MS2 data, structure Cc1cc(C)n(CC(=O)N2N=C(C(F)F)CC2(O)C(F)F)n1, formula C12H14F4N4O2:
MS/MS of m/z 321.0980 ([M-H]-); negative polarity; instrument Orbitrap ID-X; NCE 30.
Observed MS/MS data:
281.0844,249
253.0783,443
167.0229,207
147.0167,54
135.0555,165
117.0150,1000
97.0093,46
41.9980,351
